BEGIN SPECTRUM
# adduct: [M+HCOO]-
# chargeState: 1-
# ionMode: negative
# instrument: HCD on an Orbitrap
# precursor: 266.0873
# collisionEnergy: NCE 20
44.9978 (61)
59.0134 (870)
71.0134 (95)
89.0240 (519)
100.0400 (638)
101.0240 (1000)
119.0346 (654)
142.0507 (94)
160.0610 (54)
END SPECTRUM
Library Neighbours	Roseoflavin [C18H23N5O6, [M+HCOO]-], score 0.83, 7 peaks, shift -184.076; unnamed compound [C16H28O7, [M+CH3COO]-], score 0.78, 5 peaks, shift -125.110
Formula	C8H15NO6
Precursor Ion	C9H16NO8-
Fragments	142.0507 C6H8NO3-, 119.0346 C4H7O4-, 101.0240 C4H5O3-, 100.0400 C4H6NO2-, 89.0240 C3H5O3-, 71.0134 C3H3O2-, 59.0134 C2H3O2-, 44.9978 CHO2-
Diagnostic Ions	59.0134 = acetate or sugar cross-ring ion
Class	Carbohydrates and carbohydrate conjugates
Groups	amide, alcohol
Smiles	CC(=O)NC1C(O)OC(CO)C(O)C1O
Reported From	Homo sapiens, Escherichia coli, among others
